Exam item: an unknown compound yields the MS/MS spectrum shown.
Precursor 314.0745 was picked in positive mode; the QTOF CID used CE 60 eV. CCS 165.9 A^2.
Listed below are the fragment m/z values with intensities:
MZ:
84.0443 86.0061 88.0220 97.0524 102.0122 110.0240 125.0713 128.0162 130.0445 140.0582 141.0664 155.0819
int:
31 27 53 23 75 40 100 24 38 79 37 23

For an [M+H]+ ion, the uncharged species has mass 314.0745 - 1.0073 = 313.0672 Da.
The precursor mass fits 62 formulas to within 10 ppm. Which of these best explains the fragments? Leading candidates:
C11H21ClNO3PS +1.3 ppm, 100%
C11H15N5O2S2 +1.6 ppm, 100%
C8H16FN5O3S2 -2.0 ppm, 100%
C9H20N3O3PS2 -3.7 ppm, 100%
C8H13F2N5O4S +5.1 ppm, 100%
Candidate C11H15N5O2S2 preferred (+1.6 ppm, RDBE 7); candidates such as C8H16FN5O3S2 achieve the same coverage only with more heteroatom kinds.
Identify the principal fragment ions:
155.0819 C7H11N2O2+, loss of C4H5N3S2
141.0664 C6H9N2O2+, loss of C5H7N3S2
130.0445 C4H8N3S+, loss of C7H8N2O2S
125.0713 C6H9N2O+, loss of C5H7N3OS2
110.0240 C5H4NO2+, loss of C6H12N4S2
102.0122 C2H4N3S+, loss of C9H12N2O2S
Assign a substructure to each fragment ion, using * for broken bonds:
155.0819 *Cc1cc(=O)n(C)c(=O)n1C
141.0664 *c1cc(=O)n(C)c(=O)n1C
130.0445 *c1nnc(NCC)s1
102.0122 *Nc1nnc(*)s1
Best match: CCNc1nnc(SCc2cc(=O)n(C)c(=O)n2C)s1 [C11H15N5O2S2]
